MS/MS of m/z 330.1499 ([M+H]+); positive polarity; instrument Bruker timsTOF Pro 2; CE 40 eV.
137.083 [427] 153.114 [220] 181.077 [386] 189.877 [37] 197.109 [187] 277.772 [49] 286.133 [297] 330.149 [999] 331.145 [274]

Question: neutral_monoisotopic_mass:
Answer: 329.1423
Question: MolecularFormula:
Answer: C15H19N7S
Question: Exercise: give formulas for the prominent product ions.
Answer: 153.114 C7H13N4+; 137.083 C6H9N4+
Question: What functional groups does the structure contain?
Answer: piperidine, thiophene, pyrimidine
Question: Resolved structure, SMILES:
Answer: Cc1csc2ncnc(N3CCC(c4nc(=N)n(C)[nH]4)CC3)c12
Question: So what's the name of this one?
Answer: 2-methyl-5-(1-{5-methylthieno[2,3-d]pyrimidin-4-yl}piperidin-4-yl)-2,3-dihydro-1H-1,2,4-triazol-3-imine
